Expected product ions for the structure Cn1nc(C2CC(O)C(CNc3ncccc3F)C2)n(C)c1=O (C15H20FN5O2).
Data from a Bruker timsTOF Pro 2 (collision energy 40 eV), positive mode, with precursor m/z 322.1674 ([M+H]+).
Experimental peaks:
114.067 (17, C4H8N3O+), 125.052 (78, C6H6FN2+), 126.064 (22), 135.093 (21), 164.083 (16), 177.090 (12), 192.114 (100)
Collision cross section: 180.0
